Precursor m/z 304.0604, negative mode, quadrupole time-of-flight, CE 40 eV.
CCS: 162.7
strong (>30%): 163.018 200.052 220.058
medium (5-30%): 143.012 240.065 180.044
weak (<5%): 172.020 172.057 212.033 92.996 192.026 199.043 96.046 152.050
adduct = [M-H]-
neutral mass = 305.0675
precursor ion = C13H10F4NO3-
fragments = 220.058 C12H8F2NO-, 212.033 C10H5F3NO-, 180.044 C7H6F4N-, 172.057 C11H7FN-, 172.020 C10H3FNO-, 163.018 C7H3F4-, 143.012 C7H2F3-
formula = C13H11F4NO3
rdbe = 7
groups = carboxylic acid; amide; benzene ring; pyrrolidine; trifluoromethyl; aryl fluoride
smiles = O=C(O)C1CCCN1C(=O)c1cc(F)cc(C(F)(F)F)c1
